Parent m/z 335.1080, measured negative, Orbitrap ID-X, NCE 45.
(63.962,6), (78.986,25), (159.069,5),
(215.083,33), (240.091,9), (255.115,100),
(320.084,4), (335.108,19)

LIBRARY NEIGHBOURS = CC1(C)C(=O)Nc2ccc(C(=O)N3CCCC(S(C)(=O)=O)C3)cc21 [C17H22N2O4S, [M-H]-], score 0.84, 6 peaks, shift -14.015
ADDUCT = [M-H]-
FORMULA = C16H20N2O4S
FRAGMENTS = 255.115 C15H15N2O2-; 240.091 C14H12N2O2-; 215.083 C12H11N2O2-; 78.986 CH3O2S-; 63.962 O2S-
GROUPS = amide, lactam, sulfone, benzene ring, pyrrolidine
SMILES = N1C(=O)C(C)(C)c2cc(C(=O)N3CCC(S(C)(=O)=O)C3)ccc21
